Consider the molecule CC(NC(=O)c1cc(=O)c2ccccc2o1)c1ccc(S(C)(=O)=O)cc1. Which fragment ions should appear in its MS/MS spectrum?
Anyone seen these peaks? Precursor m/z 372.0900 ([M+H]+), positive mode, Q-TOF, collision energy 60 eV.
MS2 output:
147.0445 999 C9H7O2+
121.0652 809
91.0545 791 C7H7+
77.0387 775 C6H5+
103.0546 544 C8H7+
93.0704 303
190.0500 208 C10H8NO3+
121.0288 208
